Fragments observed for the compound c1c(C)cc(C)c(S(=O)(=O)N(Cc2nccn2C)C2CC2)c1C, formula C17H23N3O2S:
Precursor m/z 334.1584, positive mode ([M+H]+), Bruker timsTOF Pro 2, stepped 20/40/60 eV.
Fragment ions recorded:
95.0612 100 (C5H7N2+); 109.0753 3; 119.0860 3 (C9H11+); 122.0719 7 (C6H8N3+); 136.0875 5 (C7H10N3+); 151.1108 5; 334.1593 20 (C17H24N3O2S+)
Collision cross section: 175.4
